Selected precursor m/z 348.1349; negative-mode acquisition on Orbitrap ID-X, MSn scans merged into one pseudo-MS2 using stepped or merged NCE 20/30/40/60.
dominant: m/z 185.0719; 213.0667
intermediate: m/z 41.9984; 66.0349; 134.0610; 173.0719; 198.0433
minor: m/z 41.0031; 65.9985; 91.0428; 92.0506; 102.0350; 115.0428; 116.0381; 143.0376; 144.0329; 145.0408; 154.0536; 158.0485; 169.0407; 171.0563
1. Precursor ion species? [M-H]-
2. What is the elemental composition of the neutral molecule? C20H19N3O3
3. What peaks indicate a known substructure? 41.9984 = cyanate
4. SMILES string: CCc1nc(OCC(=O)Nc2cccc(C(C)=O)c2)c2ccccc2n1
